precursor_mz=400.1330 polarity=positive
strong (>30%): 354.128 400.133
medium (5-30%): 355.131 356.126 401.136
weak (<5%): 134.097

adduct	[M+H]+
formula	C20H21N3O4S
groups	carboxylic acid, aniline nitrogen, sulfonamide, benzene ring, pyrazole
smiles	Cc1ccc(-n2cc(S(=O)(=O)Nc3ccc(C(C)(C)C(=O)O)cc3)cn2)cc1
instrument	Bruker timsTOF Pro 2
collision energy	20 eV
ccs	190.4
